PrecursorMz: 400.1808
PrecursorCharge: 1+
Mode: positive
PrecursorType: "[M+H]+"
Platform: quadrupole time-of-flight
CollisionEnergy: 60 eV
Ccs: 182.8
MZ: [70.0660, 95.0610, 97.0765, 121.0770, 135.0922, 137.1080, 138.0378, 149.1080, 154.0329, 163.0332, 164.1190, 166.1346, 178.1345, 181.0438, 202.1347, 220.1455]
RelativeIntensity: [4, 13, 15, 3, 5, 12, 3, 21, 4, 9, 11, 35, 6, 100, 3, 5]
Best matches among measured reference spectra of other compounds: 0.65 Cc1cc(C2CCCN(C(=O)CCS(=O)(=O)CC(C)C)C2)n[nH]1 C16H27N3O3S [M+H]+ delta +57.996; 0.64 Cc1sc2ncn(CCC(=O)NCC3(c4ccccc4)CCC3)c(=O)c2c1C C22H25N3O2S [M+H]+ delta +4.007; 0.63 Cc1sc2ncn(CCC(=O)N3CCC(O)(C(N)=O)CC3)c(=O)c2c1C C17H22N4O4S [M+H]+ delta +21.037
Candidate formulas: C20H25N5O2S (+1.6 ppm), C16H28ClF6NO (-7.1 ppm), C17H26ClF4N3O (+8.7 ppm); 92 CHNOPSFCl formulas within 10 ppm
Deduce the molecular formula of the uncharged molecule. C20H25N5O2S
Identify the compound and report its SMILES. Cc1cc(C2CCCN(C(=O)CCn3cnc4sc(C)c(C)c4c3=O)C2)n[nH]1
